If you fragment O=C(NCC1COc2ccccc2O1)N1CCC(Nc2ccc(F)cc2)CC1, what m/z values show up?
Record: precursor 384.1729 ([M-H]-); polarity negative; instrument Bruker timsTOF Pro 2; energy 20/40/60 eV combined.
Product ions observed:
minor (below 5%) | 191.097
moderate (5-30%) | 108.022 109.030 110.042 136.057 190.051
major (above 30% of base peak) | 193.116 384.173
Ion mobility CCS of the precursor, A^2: 202.3
